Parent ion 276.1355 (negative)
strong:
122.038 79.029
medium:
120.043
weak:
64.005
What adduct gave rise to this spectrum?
[M-H]-
Which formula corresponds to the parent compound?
C14H19N3O3
Formula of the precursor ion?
C14H18N3O3-
Major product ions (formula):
122.038 C5H4N3O-; 79.029 C4H3N2-
What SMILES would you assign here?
CC(NC(=O)c1cnc(C(=O)O)cn1)C1CCCCC1
Which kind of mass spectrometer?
Bruker timsTOF Pro 2
Collision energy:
60 eV
Collision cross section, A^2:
260.3
